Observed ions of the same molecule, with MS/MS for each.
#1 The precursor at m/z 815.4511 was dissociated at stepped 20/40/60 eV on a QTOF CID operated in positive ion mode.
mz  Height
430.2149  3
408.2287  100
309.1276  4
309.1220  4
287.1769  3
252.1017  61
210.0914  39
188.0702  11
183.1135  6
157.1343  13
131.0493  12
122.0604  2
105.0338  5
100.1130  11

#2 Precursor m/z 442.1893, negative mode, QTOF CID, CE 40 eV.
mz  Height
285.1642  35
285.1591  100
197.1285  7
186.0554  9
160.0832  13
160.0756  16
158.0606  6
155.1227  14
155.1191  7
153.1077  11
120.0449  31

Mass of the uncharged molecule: 407.2219 from 815.4511 as [2M+H]+, 407.2199 from 442.1893 as [M+Cl]-.
{"formula": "C24H29N3O3", "fragments": "from the [M+Cl]- precursor, 285.1591 C17H21N2O2-, 197.1285 C10H17N2O2-, 186.0554 C11H8NO2-, 160.0756 C10H10NO-, 120.0449 C7H6NO-", "smiles": "c1cccc(C(=O)NC(CC(=O)NCC(=O)NC2CCCCC2)c2ccccc2)c1"}
